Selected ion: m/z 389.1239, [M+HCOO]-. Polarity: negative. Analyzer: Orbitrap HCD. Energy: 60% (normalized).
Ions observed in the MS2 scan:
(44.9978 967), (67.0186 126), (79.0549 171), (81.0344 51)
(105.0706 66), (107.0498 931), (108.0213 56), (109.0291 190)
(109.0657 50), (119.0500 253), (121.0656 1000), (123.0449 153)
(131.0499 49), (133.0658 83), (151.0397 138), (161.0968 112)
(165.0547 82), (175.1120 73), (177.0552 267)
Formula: C19H20O6
Smiles: CC1CC2(O)OC(=O)C3=C2C(CCC3)C12CC(c1ccoc1)OC2=O
